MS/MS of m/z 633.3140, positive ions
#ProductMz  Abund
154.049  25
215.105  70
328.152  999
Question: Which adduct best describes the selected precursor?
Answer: [2M+Na]+
Question: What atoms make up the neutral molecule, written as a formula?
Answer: C17H23NO4
Question: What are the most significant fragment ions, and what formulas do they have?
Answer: 328.152 C17H23NNaO4+
Question: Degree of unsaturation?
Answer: 7
Question: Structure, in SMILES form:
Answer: Cc1ccc(CCCCC(=O)N2CCOCC2C(=O)O)cc1
Question: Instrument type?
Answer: Bruker timsTOF Pro 2
Question: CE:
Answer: 40 eV
Question: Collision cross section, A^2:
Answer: 231.9
